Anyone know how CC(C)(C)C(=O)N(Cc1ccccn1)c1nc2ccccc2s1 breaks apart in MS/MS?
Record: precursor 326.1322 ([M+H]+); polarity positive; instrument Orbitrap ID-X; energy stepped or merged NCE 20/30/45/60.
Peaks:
[
m/z 57.070: 20 C4H9+
m/z 92.049: 9 C6H6N+
m/z 93.057: 20 C6H7N+
m/z 97.010: 5
m/z 107.060: 7 C6H7N2+
m/z 136.021: 5 C7H6NS+
m/z 182.063: 17
m/z 225.048: 20 C13H9N2S+
m/z 240.059: 4 C13H10N3S+
m/z 241.067: 18
m/z 252.059: 8 C14H10N3S+
m/z 326.132: 100 C18H20N3OS+
]
